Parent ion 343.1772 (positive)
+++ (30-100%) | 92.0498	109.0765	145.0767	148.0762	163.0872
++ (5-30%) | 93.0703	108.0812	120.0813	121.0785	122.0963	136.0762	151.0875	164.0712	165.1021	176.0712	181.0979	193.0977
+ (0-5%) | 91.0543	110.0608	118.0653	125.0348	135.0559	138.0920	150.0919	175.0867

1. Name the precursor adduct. [M+H]+
2. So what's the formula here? C18H22N4O3
3. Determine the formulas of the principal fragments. 163.0872 C9H11N2O+; 148.0762 C9H10NO+; 145.0767 C9H9N2+; 109.0765 C6H9N2+; 92.0498 C6H6N+
4. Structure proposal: Cc1cccc(NC(=O)CCNC(=O)c2noc3c2CCCCC3)n1
5. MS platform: Bruker timsTOF Pro 2
6. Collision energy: 40 eV
7. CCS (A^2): 186.3
